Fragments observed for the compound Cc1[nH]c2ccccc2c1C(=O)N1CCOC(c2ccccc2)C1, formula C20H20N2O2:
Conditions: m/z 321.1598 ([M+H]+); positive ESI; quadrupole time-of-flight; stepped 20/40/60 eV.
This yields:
77.0395	2
103.0552	7
128.0517	3
130.0660	19
132.0817	3
144.0816	2
158.0611	100
164.1077	8
190.0873	3
218.0970	3
219.1047	4
234.1285	11
303.1502	3
321.1600	24
Ion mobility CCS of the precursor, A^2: 178.5
